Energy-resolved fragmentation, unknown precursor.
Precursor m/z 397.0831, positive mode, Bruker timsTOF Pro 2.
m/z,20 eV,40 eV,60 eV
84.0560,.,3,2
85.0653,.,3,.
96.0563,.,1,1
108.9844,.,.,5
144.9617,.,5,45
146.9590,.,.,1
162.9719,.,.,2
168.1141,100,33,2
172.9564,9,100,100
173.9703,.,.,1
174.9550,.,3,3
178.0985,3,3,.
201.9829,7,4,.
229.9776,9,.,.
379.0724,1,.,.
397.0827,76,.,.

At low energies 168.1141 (C8H14N3O+) dominates the spectrum; 172.9564 (C7H3Cl2O+) does so at high energies.
- PRECURSOR_TYPE: [M+H]+
- For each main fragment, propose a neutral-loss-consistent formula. 172.9564 C7H3Cl2O+; 168.1141 C8H14N3O+; 144.9617 C6H3Cl2+
- Which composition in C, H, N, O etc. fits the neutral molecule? C17H18Cl2N4O3
- Putative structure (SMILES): O=C(CNC(=O)c1ccc(Cl)c(Cl)c1)Nc1cnn(CC2CCCO2)c1
